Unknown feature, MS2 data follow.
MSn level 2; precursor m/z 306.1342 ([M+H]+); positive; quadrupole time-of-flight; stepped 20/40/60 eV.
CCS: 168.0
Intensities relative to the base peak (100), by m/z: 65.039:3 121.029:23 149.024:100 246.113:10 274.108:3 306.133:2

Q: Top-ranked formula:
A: C16H19NO5
Q: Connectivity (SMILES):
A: COC(=O)C1(NC(=O)c2ccc3c(c2)OCO3)CCCCC1
